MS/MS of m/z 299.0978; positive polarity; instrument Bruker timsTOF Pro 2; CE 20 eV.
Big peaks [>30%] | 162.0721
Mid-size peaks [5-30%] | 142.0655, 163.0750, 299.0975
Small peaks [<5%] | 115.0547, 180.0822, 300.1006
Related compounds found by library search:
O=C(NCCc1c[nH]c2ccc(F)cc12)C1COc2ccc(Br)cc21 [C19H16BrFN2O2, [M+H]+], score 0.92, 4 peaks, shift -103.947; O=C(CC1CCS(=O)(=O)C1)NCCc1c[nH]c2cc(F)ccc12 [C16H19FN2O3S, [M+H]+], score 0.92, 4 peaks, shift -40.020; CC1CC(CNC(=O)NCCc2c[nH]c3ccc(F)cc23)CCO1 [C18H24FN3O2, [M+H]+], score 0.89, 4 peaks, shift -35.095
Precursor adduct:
[M+H]+
Possible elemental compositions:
C12H15FN4O2S (+1.8 ppm), C15H14N4OS (+5.7 ppm), C9H17Cl2FN6 (+9.9 ppm); 43 CHNOPSFCl formulas within 10 ppm
Elemental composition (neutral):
C12H15FN4O2S
What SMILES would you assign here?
CCS(=O)(=O)NCc1cn(-c2c(C)cccc2F)nn1
